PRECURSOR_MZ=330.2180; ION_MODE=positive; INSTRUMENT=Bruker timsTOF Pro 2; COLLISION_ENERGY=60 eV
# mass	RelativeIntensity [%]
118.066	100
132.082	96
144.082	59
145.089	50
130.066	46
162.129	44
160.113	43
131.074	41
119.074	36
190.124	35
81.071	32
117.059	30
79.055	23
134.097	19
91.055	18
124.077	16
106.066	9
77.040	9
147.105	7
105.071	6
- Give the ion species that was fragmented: [M+H]+
- Determine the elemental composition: C19H27N3O2
- Enter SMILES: CC(NC(=O)N1CCCC2CC21)c1ccccc1N1CCOCC1
